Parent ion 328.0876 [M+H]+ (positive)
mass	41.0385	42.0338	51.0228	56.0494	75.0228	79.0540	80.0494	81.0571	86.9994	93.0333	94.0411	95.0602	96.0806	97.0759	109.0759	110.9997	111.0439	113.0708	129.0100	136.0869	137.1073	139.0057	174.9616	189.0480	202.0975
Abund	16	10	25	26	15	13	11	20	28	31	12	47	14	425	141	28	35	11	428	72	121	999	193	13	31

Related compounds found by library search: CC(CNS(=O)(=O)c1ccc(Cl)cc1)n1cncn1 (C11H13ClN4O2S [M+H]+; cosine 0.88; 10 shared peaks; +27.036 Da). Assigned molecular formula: C14H18ClN3O2S. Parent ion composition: C14H19ClN3O2S+. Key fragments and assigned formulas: 174.9616 C6H4ClO2S+; 137.1073 C8H13N2+; 136.0869 C7H10N3+; 109.0759 C6H9N2+; 97.0759 C5H9N2+; 95.0602 C5H7N2+. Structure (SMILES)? Cc1cc(C)n(CC(C)NS(=O)(=O)c2ccc(Cl)cc2)n1. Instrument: Orbitrap ID-X. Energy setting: 60% (normalized).
